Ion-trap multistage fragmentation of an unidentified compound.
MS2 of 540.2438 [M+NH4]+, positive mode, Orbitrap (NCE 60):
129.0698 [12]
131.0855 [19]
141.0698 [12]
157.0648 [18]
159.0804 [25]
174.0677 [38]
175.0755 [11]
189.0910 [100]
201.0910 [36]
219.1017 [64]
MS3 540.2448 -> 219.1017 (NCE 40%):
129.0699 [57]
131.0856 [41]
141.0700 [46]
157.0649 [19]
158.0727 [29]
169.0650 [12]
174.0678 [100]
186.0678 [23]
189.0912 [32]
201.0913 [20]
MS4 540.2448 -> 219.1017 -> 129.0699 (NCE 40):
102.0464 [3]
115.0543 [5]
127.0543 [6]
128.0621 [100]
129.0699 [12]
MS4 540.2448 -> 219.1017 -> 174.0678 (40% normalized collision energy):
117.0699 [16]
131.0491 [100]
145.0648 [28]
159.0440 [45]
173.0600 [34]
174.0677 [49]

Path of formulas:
C26H38NO11+ -(C13H23NO8)-> C13H15O3+ -(C3H6O3)-> C10H9+
C26H38NO11+ -(C13H23NO8)-> C13H15O3+ -(C2H5O)-> C11H10O2+
1. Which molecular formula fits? C26H34O11
2. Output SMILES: O(CC1Cc2cc(OC)c(O)cc2C(c2ccc(O)c(OC)c2)C1CO)C1OC(CO)C(O)C(O)C1O
